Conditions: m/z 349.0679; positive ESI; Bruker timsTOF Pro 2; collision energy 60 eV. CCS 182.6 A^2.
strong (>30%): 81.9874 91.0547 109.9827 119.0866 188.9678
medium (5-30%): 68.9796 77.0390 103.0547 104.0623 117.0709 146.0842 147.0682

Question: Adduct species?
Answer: [M+H]+
Question: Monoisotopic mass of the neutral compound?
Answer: 348.0602
Question: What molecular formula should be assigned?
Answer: C16H16N2O3S2
Question: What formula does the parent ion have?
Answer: C16H17N2O3S2+
Question: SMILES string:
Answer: Cc1ccc(C)c(Cc2noc(-c3csc(S(C)(=O)=O)c3)n2)c1
